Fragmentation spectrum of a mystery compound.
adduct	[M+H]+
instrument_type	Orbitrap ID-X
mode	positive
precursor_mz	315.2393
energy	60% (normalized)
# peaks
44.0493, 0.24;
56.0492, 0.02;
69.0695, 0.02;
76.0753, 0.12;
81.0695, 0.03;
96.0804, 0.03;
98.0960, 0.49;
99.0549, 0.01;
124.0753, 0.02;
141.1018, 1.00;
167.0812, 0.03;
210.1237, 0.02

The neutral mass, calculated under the [M+H]+ assumption, is 315.2393 - 1.0073 = 314.2320 Da.
The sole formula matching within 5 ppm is C15H30N4O3, at +0.7 ppm with RDBE 3.
Which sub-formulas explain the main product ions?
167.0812 C8H11N2O2+, loss of C7H20N2O
141.1018 C7H13N2O+, loss of C8H18N2O2
98.0960 C6H12N+, loss of C9H19N3O3
81.0695 C6H9+, loss of C9H22N4O3
76.0753 C3H10NO+, loss of C12H21N3O2
44.0493 C2H6N+, loss of C13H25N3O3
Here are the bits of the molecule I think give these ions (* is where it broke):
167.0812 *C(=O)NCC1CCN(C(*)=O)CC1
98.0960 *CC1CCN(*)CC1
76.0753 *NCCOC
What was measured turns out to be COCCNC(=O)NCC1CCN(C(=O)NC(C)(C)C)CC1, i.e. C15H30N4O3.
